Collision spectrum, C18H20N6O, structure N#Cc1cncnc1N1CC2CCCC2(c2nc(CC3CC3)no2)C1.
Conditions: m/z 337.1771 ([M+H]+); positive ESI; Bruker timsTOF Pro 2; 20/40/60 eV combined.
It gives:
77.0386 96
93.0702 144 C7H9+
121.0512 174 C5H5N4+
133.0513 382 C6H5N4+
213.1139 435 C12H13N4+
283.1305 148 C14H15N6O+
337.1778 999 C18H21N6O+
CCS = 187.7
